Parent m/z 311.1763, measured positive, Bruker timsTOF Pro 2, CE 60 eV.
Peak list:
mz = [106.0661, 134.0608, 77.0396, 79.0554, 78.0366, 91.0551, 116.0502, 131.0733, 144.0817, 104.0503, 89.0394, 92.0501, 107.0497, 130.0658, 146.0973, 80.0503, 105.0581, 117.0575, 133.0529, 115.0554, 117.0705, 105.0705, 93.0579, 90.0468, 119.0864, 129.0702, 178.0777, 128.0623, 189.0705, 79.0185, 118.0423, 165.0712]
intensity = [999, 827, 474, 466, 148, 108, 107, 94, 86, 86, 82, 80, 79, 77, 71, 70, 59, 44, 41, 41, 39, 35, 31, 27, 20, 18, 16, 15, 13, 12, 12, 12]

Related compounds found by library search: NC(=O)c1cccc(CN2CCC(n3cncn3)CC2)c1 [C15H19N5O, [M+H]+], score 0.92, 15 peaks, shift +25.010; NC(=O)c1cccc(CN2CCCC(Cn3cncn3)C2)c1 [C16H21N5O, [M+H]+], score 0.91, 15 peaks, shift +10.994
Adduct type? [M+H]+
MolecularFormula: C19H22N2O2
Functional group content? amide, tertiary amine, benzene ring, morpholine
In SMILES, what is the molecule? Cc1ccccc1C1CN(Cc2cccc(C(N)=O)c2)CCO1
Can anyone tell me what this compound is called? 3-{[2-(2-methylphenyl)morpholin-4-yl]methyl}benzamide
